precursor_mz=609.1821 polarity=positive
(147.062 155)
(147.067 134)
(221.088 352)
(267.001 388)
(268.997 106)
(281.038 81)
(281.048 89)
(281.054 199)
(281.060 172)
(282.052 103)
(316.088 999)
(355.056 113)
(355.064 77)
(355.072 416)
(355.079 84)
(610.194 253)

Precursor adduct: [2M+Na]+
How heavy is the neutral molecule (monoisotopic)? 293.0976
Proposed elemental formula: C14H13F2N3O2
What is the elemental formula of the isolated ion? C28H26F4N6NaO4+
Report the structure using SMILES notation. n1cc(C(=O)N2CC(O)CC2c2ccc(F)c(F)c2)c[nH]1
MS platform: Bruker timsTOF Pro 2
Which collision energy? 20/40/60 eV combined
Collision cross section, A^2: 229.4
